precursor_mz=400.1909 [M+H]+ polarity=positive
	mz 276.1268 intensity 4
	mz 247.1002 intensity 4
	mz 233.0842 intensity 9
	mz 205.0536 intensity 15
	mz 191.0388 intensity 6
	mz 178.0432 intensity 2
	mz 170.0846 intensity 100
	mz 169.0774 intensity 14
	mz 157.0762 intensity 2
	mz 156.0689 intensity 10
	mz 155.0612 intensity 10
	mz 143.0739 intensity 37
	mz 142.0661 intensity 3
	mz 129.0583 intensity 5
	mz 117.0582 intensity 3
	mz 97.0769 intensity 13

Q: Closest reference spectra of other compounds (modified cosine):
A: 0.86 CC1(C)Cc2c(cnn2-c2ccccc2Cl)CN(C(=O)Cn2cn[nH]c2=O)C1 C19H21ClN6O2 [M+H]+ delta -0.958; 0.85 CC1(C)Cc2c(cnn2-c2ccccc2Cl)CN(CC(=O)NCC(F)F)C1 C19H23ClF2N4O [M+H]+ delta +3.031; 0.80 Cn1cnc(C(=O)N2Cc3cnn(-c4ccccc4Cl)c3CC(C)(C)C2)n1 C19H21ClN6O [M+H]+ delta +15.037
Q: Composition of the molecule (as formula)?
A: C21H26ClN5O
Q: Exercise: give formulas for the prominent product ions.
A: 205.0536 C11H10ClN2+, 170.0846 C11H10N2+, 156.0689 C10H8N2+, 155.0612 C10H7N2+, 97.0769 C5H9N2+
Q: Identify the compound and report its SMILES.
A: CC1(C)Cc2c(cnn2-c2ccccc2Cl)CN(C(=O)C(N)CCCC#N)C1
Q: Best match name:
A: 5-amino-6-[1-(2-chlorophenyl)-7,7-dimethyl-1H,4H,5H,6H,7H,8H-pyrazolo[4,3-c]azepin-5-yl]-6-oxohexanenitrile
Q: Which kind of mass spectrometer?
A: Bruker timsTOF Pro 2
Q: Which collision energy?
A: 60 eV
Q: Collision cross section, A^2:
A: 196.7
